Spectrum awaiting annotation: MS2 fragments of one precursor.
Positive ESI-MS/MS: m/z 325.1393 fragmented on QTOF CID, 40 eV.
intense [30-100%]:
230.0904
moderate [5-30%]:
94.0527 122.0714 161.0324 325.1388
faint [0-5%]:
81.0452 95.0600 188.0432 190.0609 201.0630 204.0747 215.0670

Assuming [M+H]+, what neutral mass results? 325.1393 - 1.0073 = 324.1320 Da.
Within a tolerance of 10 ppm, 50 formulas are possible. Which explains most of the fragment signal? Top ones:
C15H20N2O6 -0.3 ppm, 100%
C11H16F4N6O -0.5 ppm, 100%
C14H15F3N6 +3.1 ppm, 100%
C16H16N6O2 -4.5 ppm, 100%
Both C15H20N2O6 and C14H15F3N6 rationalize the MS/MS pattern to the same extent, and the correct formula is C14H15F3N6 (+3.1 ppm, RDBE 9).
Top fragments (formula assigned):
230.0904 C10H11F3N3+, loss of C4H5N3
204.0747 C8H9F3N3+, loss of C6H7N3
161.0324 C6H4F3N2+, loss of C8H12N4
122.0714 C6H8N3+, loss of C8H8F3N3
Substructures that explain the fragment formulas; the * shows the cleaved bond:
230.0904 *CCN(CC*)c1nc(C)cc(C(F)(F)F)n1
161.0324 *c1nc(C)cc(C(F)(F)F)n1
Identity: 4-methyl-2-[4-(pyridazin-4-yl)piperazin-1-yl]-6-(trifluoromethyl)pyrimidine, C14H15F3N6, structure Cc1cc(C(F)(F)F)nc(N2CCN(c3ccnnc3)CC2)n1.
